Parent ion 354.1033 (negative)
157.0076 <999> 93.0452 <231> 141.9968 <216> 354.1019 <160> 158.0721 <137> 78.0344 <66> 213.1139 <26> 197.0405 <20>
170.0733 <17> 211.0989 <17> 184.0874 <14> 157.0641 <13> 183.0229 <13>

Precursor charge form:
[M-H]-
What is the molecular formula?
C17H17N5O2S
Report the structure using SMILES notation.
O=S(=O)(NC1CCc2nnc(-c3ccccc3)n2C1)c1cccnc1
Can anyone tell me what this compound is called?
N-{3-phenyl-5H,6H,7H,8H-[1,2,4]triazolo[4,3-a]pyridin-6-yl}pyridine-3-sulfonamide
MS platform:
Bruker timsTOF Pro 2
Energy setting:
40 eV
CCS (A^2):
183.5
